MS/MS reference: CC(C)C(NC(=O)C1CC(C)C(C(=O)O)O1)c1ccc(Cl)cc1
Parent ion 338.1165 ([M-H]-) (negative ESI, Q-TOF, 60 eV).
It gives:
BEGIN PEAKS
111.000 <1.00>
72.994 <0.94>
196.076 <0.49>
99.046 <0.38>
102.034 <0.26>
108.046 <0.26>
81.035 <0.24>
193.034 <0.18>
195.006 <0.16>
193.029 <0.16>
83.050 <0.15>
END PEAKS
CCS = 181.3
